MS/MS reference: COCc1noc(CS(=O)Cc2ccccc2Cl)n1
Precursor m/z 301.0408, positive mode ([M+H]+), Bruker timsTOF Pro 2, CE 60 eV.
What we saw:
[89.039] 33 C7H5+
[99.000] 20
[125.016] 100 C7H6Cl+
CCS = 155.5
